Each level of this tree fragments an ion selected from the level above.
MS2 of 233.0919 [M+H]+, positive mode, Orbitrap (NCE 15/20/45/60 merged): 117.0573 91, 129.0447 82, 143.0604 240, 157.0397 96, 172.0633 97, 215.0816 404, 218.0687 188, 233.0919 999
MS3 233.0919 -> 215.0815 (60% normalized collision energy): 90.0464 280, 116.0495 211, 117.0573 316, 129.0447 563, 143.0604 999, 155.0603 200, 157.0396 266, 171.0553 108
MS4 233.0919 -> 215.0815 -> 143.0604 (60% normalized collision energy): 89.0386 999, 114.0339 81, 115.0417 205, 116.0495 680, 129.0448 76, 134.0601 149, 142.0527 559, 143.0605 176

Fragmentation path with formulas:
C12H13N2O3+ -(H2O)-> C12H11N2O2+ -(C3H4O2)-> C9H7N2+
Write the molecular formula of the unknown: C12H12N2O3. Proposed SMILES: COc1ccc(C)cc1-n1ccc(C(=O)O)n1.
